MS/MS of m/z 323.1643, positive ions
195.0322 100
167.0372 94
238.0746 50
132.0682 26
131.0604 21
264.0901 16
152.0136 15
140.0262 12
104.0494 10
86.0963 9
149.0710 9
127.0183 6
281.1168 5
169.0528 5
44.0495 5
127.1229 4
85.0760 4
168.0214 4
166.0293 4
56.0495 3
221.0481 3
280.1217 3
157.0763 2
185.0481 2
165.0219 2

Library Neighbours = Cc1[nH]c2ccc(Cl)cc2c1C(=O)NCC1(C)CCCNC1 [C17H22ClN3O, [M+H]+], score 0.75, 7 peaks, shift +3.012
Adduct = [M+H]+
Formula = C16H23ClN4O
Smiles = CC(C)N1CCN(C(=O)c2cc(NC3CC3)ncc2Cl)CC1
Instrument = Orbitrap ID-X
Collision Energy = NCE 45
